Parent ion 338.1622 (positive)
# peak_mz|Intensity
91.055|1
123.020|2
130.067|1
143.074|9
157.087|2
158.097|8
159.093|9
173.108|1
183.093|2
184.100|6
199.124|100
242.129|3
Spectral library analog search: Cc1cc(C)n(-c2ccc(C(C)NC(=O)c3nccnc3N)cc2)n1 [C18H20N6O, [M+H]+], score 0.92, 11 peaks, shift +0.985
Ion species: [M+H]+
Identify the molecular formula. C18H19N5O2
Fragment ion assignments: 199.124 C13H15N2+; 184.100 C12H12N2+; 159.093 C10H11N2+
Translate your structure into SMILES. Cc1cc(C)n(-c2ccc(C(C)NC(=O)c3c[nH]c(=O)cn3)cc2)n1
Instrument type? Bruker timsTOF Pro 2
Energy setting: 40 eV
CCS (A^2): 191.6
